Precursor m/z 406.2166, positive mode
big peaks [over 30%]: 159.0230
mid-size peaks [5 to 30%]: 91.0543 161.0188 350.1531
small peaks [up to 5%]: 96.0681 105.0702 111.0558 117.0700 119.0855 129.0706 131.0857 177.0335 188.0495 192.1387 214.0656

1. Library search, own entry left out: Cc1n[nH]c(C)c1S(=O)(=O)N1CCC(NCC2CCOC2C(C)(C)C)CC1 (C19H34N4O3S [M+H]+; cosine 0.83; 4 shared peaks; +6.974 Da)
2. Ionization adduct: [M+H]+
3. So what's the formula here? C21H31N3O3S
4. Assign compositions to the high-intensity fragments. 350.1531 C17H24N3O3S+, 91.0543 C7H7+
5. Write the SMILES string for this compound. Cc1nn(C(C)(C)C)c(C)c1S(=O)(=O)N1CC(OCCCc2ccccc2)C1
6. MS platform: Bruker timsTOF Pro 2
7. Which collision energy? 40 eV
8. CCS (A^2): 195.2
